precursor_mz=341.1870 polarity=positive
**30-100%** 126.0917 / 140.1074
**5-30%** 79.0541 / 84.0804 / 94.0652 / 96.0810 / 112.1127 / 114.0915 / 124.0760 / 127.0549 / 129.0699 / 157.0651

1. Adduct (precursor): [M+H]+
2. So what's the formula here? C20H24N2O3
3. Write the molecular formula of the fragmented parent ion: C20H25N2O3+
4. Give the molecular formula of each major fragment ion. 157.0651 C11H9O+; 140.1074 C8H14NO+; 126.0917 C7H12NO+
5. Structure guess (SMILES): c1ccc2cc(OCC(=O)NCC3CN(C4CC4)CCO3)ccc2c1
6. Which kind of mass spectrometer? Bruker timsTOF Pro 2
7. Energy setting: 40 eV
8. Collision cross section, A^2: 172.8
